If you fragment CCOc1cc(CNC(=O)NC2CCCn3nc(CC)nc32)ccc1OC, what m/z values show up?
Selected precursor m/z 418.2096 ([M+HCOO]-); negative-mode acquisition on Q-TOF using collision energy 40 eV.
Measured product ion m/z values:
m/z (Th) | 96.0563 | 123.0653 | 148.0876 | 163.0957 | 163.0996 | 330.0941 | 372.2034
int | 100.0 | 5.2 | 5.6 | 4.2 | 6.6 | 4.1 | 3.3
assignment | C4H6N3- | - | C8H10N3- | - | C8H11N4- | - | C19H26N5O3-
